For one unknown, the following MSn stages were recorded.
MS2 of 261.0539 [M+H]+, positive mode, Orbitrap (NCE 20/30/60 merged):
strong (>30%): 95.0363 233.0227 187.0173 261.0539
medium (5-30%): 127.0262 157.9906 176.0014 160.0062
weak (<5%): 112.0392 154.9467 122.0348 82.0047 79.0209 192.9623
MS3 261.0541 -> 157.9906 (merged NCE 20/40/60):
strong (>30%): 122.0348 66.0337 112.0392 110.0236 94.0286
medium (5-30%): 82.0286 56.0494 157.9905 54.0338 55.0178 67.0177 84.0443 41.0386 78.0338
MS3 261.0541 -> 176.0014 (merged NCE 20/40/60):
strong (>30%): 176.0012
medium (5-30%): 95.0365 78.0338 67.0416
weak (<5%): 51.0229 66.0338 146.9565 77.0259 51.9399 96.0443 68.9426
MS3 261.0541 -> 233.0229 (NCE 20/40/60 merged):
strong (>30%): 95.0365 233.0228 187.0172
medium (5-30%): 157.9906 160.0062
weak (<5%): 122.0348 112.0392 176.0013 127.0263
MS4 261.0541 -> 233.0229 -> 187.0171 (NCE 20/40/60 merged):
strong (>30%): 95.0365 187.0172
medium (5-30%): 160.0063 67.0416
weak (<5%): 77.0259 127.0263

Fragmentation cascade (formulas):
C9H13N2O5S+ -(C4H9NO2)-> C5H4NO3S+
C9H13N2O5S+ -(C2H4)-> C7H9N2O5S+ -(CH2O2)-> C6H7N2O3S+
FORMULA: C9H12N2O5S
SMILES: CCOc1ccc(S(=O)(=O)NCC(=O)O)cn1
